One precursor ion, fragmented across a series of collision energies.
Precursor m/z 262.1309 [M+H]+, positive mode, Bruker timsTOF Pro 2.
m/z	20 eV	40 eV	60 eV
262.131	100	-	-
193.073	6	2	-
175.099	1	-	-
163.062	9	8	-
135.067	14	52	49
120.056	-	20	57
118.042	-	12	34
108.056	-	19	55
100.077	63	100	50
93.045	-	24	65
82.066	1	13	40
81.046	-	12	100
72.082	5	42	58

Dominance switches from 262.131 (C12H16N5O2+) to 81.046 (C4H5N2+) across the collision energy range.
- Which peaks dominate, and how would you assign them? 135.067 C6H7N4+, 120.056 C6H6N3+, 118.042 C6H4N3+, 108.056 C5H6N3+, 100.077 C5H10NO+, 93.045 C5H5N2+, 82.066 C5H8N+, 81.046 C4H5N2+
- Elemental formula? C12H15N5O2
- SMILES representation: Cc1cncnc1-c1noc(C2CNCC(C)O2)n1
